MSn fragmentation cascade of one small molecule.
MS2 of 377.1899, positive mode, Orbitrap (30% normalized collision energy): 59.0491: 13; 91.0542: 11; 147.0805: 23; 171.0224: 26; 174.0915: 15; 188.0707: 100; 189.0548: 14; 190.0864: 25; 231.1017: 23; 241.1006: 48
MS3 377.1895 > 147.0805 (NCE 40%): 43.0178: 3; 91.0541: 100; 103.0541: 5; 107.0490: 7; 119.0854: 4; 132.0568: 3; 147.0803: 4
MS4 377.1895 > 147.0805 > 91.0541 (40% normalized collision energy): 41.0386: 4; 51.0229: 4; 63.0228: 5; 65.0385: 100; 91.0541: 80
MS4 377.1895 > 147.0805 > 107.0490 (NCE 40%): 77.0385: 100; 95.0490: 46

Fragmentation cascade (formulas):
C20H29N2O3S+ -(C10H18N2O2S)-> C10H11O+ -(C3H4O)-> C7H7+
C20H29N2O3S+ -(C10H18N2O2S)-> C10H11O+ -(C3H4)-> C7H7O+
Precursor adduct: [M+H]+
Predicted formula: C20H28N2O3S
Assigned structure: CCCCCOC(=O)C1=C(C)NC(=S)NC1c1ccccc1OCCC
